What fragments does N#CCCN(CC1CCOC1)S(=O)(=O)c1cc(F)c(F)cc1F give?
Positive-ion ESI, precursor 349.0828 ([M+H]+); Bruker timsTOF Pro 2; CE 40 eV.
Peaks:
67.054 | 6; 82.065 | 2; 83.048 | 3; 85.065 | 12; 94.066 | 5; 96.081 | 6; 109.077 | 4; 119.010 | 7; 121.076 | 2; 123.092 | 16; 131.011 | 34; 147.006 | 49; 159.018 | 6; 194.973 | 100; 196.969 | 6; 238.015 | 7
Ion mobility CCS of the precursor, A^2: 166.7
